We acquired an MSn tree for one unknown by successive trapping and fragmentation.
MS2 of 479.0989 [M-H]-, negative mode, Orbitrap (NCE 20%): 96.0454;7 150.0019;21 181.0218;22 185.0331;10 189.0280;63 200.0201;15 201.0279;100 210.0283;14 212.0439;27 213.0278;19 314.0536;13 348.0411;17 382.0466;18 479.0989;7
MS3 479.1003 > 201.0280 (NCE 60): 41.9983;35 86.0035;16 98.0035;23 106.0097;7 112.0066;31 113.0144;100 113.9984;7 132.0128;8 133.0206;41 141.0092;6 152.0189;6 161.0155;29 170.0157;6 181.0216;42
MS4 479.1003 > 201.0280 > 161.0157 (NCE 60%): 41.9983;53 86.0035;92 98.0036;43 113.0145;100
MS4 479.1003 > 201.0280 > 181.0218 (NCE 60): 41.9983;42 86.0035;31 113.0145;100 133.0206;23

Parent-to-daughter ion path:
C21H18F3N4O4S- -(C13H14N2O3S)-> C8H4F3N2O- -(F2H2)-> C8H2FN2O-
C21H18F3N4O4S- -(C13H14N2O3S)-> C8H4F3N2O- -(FH)-> C8H3F2N2O-
Write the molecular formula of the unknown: C21H19F3N4O4S
Structure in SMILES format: Cc1cc(CSc2ccccc2C(=O)NCCNc2ccc(C(F)(F)F)cc2[N+](=O)[O-])on1
